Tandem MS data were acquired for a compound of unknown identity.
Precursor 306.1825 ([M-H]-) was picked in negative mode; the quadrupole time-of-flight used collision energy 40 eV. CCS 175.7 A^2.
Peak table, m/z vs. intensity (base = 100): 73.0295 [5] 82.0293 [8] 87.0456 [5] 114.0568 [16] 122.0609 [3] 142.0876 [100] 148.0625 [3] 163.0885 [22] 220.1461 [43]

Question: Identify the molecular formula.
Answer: C16H25N3O3
Question: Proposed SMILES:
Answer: Cc1nn(C)c(C)c1C(C)C(=O)N(CC(C)C(=O)O)C1CC1
Question: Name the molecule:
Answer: 3-[N-cyclopropyl-2-(1,3,5-trimethyl-1H-pyrazol-4-yl)propanamido]-2-methylpropanoic acid
